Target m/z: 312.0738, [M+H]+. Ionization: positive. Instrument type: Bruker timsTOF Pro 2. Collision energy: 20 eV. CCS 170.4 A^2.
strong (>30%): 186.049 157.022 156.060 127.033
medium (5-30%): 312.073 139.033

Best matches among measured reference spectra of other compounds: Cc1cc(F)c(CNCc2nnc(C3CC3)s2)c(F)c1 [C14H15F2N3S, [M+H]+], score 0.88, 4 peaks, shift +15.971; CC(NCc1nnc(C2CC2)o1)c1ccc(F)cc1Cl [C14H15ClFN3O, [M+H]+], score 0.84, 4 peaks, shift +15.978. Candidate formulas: C14H15ClFN3S (+1.9 ppm), C14H9N5O4 (+3.4 ppm), C8H11F2N5O6 (-3.9 ppm); 59 CHNOPSFCl formulas within 10 ppm. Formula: C14H15ClFN3S. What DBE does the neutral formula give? 8. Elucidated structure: CC(NCc1nnc(C2CC2)s1)c1c(F)cccc1Cl.
